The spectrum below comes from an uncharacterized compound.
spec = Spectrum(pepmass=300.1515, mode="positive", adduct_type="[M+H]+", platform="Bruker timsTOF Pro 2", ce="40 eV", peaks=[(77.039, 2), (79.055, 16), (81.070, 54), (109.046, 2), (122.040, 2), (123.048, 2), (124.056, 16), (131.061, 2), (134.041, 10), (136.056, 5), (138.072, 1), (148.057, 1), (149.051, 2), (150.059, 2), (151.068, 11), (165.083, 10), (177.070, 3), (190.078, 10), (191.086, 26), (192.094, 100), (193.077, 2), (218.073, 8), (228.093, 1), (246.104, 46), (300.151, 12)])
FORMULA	C17H18FN3O
SMILES	Cn1cnc(-c2ccc(F)cc2)c1NC(=O)C1CC=CCC1
